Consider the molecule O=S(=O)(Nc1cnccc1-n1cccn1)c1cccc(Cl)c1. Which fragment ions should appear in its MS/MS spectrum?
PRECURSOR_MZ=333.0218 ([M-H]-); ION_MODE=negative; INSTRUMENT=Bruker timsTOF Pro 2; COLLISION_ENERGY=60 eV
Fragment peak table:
# M/Z	rel. int. %	label
157.0522	100	C8H5N4-
132.0569	94
131.0488	33
111.0011	8	C6H4Cl-
174.9626	5	C6H4ClO2S-
156.0438	3
126.9953	2
159.0684	2	C8H7N4-
CCS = 168.7
